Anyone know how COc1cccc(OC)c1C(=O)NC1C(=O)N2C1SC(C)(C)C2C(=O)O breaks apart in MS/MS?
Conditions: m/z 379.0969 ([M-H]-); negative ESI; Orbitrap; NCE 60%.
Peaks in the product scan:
72.9985 (100), 108.0210 (26), 99.9856 (17), 223.0298 (12), 191.0037 (11), 166.0500 (10), 135.0080 (7), 123.0444 (6), 147.0317 (5), 41.9981 (4), 190.0500 (3), 148.0396 (3)
